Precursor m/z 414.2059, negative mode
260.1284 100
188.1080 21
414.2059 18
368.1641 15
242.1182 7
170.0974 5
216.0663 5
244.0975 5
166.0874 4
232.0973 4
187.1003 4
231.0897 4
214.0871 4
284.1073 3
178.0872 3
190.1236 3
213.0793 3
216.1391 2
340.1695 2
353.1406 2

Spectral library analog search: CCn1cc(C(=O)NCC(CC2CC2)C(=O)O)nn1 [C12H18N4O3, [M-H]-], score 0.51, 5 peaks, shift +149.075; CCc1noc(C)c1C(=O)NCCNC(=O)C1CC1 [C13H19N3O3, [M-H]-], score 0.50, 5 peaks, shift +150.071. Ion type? [M-H]-. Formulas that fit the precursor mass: C14H34ClN7O3S (-0.1 ppm), C27H29NO3 (-3.8 ppm), C15H29N9O3S (+4.3 ppm); 44 CHNOPSFCl formulas within 5 ppm. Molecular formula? C27H29NO3. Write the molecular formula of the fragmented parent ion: C27H28NO3-. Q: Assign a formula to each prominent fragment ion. 368.1641 C25H22NO2-, 260.1284 C15H18NO3-, 242.1182 C15H16NO2-, 188.1080 C12H14NO-, 170.0974 C12H12N-. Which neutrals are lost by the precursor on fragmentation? C2H6O (ethanol) to 368.1641. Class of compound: Quinolines and derivatives / Phenylquinolines. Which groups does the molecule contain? ester; ketone; benzene ring. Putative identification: ITD-1. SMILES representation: CCOC(=O)C1=C(C)NC2=C(C(=O)CC(C)(C)C2)C1c1ccc(-c2ccccc2)cc1. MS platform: Orbitrap ID-X. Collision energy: NCE 45%.
